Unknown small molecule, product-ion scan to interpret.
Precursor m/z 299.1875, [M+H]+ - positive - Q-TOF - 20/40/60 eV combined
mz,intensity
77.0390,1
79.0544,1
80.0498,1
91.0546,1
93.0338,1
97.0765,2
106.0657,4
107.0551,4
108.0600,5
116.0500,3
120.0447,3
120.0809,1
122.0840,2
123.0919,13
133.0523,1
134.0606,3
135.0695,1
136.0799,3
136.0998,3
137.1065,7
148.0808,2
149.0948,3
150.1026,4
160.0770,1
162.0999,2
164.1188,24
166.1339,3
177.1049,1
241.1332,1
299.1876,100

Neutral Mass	298.1794
Precursor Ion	C17H23N4O+
Fragments	164.1188 C9H14N3+, 137.1065 C8H13N2+, 123.0919 C7H11N2+
Formula	C17H22N4O
Rdbe	9
Groups	phenol; aniline nitrogen; benzene ring; piperazine; pyrimidine
Smiles	CCc1cc(N2CCN(c3ccc(O)cc3)CC2)nc(C)n1
